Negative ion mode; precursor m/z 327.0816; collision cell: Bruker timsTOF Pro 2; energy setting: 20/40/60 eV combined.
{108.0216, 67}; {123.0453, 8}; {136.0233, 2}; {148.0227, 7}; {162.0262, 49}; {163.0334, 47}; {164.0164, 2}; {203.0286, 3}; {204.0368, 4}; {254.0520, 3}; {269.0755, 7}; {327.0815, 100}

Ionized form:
[M-H]-
Mass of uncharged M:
328.0882
Formulas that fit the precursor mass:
C17H16N2O3S (+2.2 ppm), C9H13ClN10O2 (-6.9 ppm), C10H21N2O6PS (+9.4 ppm); 78 CHNOPSFCl formulas within 10 ppm
Best-fit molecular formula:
C17H16N2O3S
Ion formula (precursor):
C17H15N2O3S-
Fragment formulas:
269.0755 C15H13N2OS-; 254.0520 C14H10N2OS-; 204.0368 C10H8N2OS-; 163.0334 C8H7N2S-; 162.0262 C8H6N2S-; 148.0227 C8H6NS-; 123.0453 C7H7O2-; 108.0216 C6H4O2-
What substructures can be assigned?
amide, methoxy, benzene ring, thiazole
Molecular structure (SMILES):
COc1ccc(OCC(=O)Nc2nc3ccc(C)cc3s2)cc1
